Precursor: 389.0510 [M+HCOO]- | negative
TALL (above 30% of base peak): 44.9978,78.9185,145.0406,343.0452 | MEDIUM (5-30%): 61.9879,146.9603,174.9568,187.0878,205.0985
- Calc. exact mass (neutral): 344.0524
- Molecular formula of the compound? C17H17BrN2O
- Main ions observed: 343.0452 C17H16BrN2O-; 145.0406 C8H5N2O-; 78.9185 Br-
- Detected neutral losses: CH2O2 (formic acid from the adduct) to 343.0452
- Substructures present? lactam, aniline nitrogen, benzene ring, aryl bromide
- Enter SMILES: CCCN1C(=O)c2ccccc2NC1c1ccc(Br)cc1
- Instrument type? Orbitrap ID-X, MSn scans merged into one pseudo-MS2
- Collision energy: NCE 15/20/40/60 merged
